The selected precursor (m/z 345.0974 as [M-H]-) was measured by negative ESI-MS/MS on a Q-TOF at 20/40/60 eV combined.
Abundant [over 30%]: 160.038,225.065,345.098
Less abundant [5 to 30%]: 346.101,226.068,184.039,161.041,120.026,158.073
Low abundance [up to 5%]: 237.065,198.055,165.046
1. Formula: C17H13F3N4O
2. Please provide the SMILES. Cc1c(C(=O)Nc2cccnc2)cnn1-c1cccc(C(F)(F)F)c1
